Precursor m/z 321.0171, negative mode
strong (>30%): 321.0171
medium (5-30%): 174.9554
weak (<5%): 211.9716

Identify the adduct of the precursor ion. [M-H]-
Molecular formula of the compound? C14H11FN2O2S2
Annotation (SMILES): O=S1(=O)N=C(SCc2ccc(F)cc2)Nc2ccccc21
Which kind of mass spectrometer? Orbitrap ID-X
CE: NCE 20
